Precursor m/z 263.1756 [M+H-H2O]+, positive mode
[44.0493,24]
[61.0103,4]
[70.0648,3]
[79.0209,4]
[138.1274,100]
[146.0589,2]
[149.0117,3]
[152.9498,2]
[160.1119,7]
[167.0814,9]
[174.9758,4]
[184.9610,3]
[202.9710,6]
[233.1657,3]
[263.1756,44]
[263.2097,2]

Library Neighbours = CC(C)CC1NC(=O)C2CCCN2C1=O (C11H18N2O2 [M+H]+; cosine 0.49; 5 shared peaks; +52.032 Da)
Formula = C15H24N2O3
Rdbe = 5
Smiles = CC(C)(O)C1CCN(Cc2noc3c2COCC3)CC1
Instrument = Orbitrap ID-X
Collision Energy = NCE 30
